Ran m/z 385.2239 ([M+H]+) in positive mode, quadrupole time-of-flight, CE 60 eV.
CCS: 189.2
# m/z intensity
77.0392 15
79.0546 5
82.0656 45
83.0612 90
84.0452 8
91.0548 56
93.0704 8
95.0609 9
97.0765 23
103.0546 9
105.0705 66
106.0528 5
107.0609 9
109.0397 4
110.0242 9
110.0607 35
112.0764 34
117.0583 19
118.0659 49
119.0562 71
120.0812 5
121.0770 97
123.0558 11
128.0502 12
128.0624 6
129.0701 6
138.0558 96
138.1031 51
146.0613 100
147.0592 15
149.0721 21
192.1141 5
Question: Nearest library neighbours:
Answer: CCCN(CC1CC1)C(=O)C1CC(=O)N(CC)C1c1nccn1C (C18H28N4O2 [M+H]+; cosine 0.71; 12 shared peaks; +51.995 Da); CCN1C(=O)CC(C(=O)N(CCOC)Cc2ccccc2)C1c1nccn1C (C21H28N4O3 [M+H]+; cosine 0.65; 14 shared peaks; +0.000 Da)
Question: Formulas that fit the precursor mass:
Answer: C21H28N4O3 (+1.3 ppm), C16H34F2N4S2 (-7.0 ppm), C14H33N4O6P (+7.4 ppm); 58 CHNOPSFCl formulas within 10 ppm
Question: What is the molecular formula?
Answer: C21H28N4O3
Question: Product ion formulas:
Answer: 146.0613 C9H8NO+; 138.0558 C7H8NO2+; 121.0770 C7H9N2+
Question: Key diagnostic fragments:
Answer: 91.0548 = benzyl/tropylium
Question: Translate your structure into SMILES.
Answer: C(C)N1C(=O)CC(C(=O)NCc2ccccc2COCC)C1c1nccn1C
